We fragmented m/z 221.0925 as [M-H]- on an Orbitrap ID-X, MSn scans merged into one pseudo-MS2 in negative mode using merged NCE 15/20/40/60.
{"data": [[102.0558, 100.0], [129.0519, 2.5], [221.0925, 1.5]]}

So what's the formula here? C11H14N2O3. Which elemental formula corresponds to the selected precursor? C11H13N2O3-. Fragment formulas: 102.0558 C4H8NO2-. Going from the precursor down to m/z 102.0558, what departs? C7H5NO. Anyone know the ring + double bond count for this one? 6. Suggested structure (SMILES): CC(C)(NC(=O)Nc1ccccc1)C(=O)O. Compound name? 2-methyl-2-[(phenylcarbamoyl)amino]propanoic acid.
